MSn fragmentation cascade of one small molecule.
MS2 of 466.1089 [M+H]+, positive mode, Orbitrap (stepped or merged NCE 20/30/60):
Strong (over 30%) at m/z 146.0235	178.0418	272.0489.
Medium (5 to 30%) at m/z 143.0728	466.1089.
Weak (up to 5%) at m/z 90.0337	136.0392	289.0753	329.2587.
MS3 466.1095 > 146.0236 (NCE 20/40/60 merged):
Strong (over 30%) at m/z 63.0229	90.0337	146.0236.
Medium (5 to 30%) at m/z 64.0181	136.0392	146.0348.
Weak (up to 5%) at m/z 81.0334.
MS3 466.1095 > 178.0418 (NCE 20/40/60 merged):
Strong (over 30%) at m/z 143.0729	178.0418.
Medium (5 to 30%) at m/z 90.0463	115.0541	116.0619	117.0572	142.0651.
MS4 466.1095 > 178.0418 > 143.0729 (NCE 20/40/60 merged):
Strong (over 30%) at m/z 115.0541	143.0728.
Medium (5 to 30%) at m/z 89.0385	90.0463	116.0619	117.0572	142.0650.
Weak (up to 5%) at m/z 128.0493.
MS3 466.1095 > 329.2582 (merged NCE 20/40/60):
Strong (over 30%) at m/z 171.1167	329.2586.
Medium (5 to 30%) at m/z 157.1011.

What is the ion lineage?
C23H21ClN5O2S+ -(C15H17ClN4S)-> C8H4NO2+
C23H21ClN5O2S+ -(C13H12N4O2S)-> C10H9ClN+ -(Cl)-> C10H9N+
- Identify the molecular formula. C23H20ClN5O2S
- Structure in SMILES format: O=C(NCCc1c[nH]c2ccc(Cl)cc12)c1cccc(NC(=O)c2nnc(C3CC3)s2)c1
- So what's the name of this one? N-(3-{[2-(5-CHLORO-1H-INDOL-3-YL)ETHYL]CARBAMOYL}PHENYL)-5-CYCLOPROPYL-1,3,4-THIADIAZOLE-2-CARBOXAMIDE
